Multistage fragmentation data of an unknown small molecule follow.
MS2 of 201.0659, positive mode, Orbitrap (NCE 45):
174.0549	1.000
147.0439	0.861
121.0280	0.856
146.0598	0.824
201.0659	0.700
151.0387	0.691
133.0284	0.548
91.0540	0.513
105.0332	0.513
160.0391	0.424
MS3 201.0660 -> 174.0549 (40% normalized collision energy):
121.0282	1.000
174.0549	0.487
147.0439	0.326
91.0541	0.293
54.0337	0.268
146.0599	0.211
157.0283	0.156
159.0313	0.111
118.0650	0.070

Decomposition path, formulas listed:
C11H9N2O2+ -(CHN)-> C10H8NO2+
ADDUCT	[M+H-H2O]+
FORMULA	C11H10N2O3
SMILES	c1(Oc2ccccc2C(=O)O)cnn(C)c1
